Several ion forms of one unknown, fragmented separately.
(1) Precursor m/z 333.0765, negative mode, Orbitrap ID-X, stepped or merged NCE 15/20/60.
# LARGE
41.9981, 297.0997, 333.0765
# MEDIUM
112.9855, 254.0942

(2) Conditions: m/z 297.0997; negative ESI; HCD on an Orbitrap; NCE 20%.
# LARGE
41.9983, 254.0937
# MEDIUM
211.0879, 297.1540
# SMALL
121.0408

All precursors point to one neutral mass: 298.1071 from 333.0765 as [M+Cl]-, 298.1070 from 297.0997 as [M-H]-.
Formula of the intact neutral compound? C15H14N4O3. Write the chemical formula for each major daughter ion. from the [M-H]- precursor, 254.0937 C14H12N3O2-; 211.0879 C13H11N2O-; 41.9983 CNO-. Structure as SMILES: NC(=O)c1cccc(C(=O)NC(C(N)=O)c2ccccc2)n1.
